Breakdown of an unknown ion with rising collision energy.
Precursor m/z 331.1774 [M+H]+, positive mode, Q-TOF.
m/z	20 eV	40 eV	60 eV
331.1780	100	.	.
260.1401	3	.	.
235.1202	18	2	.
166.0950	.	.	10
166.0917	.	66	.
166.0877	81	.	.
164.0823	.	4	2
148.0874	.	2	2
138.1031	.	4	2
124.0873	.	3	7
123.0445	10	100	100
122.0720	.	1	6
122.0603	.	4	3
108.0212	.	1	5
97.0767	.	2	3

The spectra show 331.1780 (C17H23N4O3+) as the strongest signal at low energy, with 123.0445 (C7H7O2+) taking its place at high energy.
Which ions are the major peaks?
235.1202 C11H15N4O2+; 166.0877 C9H12NO2+; 123.0445 C7H7O2+
Assigned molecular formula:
C17H22N4O3
Canonical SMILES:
CCc1ccc(C(=O)N2CCOC(c3ccnc(N(C)C)n3)C2)o1
